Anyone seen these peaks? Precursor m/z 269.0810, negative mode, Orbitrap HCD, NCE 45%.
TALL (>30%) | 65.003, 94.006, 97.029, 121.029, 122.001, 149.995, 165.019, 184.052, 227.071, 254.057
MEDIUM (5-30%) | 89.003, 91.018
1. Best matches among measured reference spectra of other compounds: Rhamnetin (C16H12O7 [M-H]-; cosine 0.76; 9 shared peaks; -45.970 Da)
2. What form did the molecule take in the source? [M-H]-
3. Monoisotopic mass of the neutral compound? 270.0892
4. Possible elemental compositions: C11H14F4O3 (+1.4 ppm), C9H11FN6O3 (+2.3 ppm), C14H16F2OS (-2.7 ppm), C16H14O4 (-3.5 ppm), C9H19FN2O2S2 (+4.0 ppm); 16 CHNOPSFCl formulas within 5 ppm
5. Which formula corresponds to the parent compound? C16H14O4
6. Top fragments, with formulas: 184.052 C12H8O2-; 149.995 C7H2O4-; 97.029 C5H5O2-
7. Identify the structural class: O-methylated flavonoids
8. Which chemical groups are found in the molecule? ketone; phenol; methoxy; benzene ring
9. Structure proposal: COc1cc(O)cc2c1C(=O)CC(c1ccccc1)O2
10. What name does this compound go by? Alpinetin
